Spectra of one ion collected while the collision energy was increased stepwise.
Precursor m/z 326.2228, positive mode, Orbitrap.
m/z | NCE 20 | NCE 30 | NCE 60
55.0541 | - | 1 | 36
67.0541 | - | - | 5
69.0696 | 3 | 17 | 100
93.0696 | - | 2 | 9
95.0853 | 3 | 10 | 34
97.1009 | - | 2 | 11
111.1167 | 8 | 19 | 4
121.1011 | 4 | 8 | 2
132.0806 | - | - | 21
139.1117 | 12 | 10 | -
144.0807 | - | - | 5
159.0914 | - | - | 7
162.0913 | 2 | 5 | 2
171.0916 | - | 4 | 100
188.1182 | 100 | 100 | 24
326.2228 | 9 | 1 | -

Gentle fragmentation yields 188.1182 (C11H14N3+) as the main ion, while stronger fragmentation makes 171.0916 (C11H11N2+) the main ion.
Adduct: [M+H]+
Fragments: 188.1182 C11H14N3+, 171.0916 C11H11N2+, 139.1117 C9H15O+, 132.0806 C9H10N+, 111.1167 C8H15+, 97.1009 C7H13+, 95.0853 C7H11+, 69.0696 C5H9+
Formula: C20H27N3O
Smiles: C(C(=O)N1CCC(C#N)(c2ccccn2)CC1)C1CCCCC1C
